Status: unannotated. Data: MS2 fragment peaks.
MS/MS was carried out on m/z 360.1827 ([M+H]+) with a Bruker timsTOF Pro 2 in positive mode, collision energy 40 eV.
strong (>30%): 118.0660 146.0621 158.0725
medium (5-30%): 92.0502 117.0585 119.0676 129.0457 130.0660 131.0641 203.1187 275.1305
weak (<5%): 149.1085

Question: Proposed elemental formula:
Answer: C21H21N5O
Question: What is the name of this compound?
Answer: (4S,5R)-1-cyclopropyl-5-(pyridin-3-yl)-4-{[(quinoxalin-2-yl)amino]methyl}pyrrolidin-2-one
Question: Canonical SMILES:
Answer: O=C1CC(CNc2cnc3ccccc3n2)C(c2cccnc2)N1C1CC1
